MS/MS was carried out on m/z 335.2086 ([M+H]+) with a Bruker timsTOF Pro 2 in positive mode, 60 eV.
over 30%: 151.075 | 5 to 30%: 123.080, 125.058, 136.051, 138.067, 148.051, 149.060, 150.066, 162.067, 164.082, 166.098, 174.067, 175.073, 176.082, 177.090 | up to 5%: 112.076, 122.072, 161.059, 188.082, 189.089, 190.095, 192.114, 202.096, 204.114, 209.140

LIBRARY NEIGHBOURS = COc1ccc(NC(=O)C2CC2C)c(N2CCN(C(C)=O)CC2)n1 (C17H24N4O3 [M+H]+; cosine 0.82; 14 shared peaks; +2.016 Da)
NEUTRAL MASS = 334.2005
CANDIDATE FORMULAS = C10H26N10OS (+0.4 ppm), C17H26N4O3 (+2.5 ppm), C17H26F4N2 (-5.6 ppm), C15H25F3N4O (+9.8 ppm); 20 CHNOPSFCl formulas within 10 ppm
FORMULA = C17H26N4O3
FRAGMENTS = 176.082 C9H10N3O+, 174.067 C9H8N3O+, 166.098 C8H12N3O+, 164.082 C8H10N3O+, 162.067 C8H8N3O+, 150.066 C7H8N3O+, 148.051 C7H6N3O+, 136.051 C6H6N3O+
GROUPS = amide, methoxy, pyridine, piperazine
SMILES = C1CN(c2nc(OC)ccc2NC(=O)CC(C)C)CCN1C(C)=O
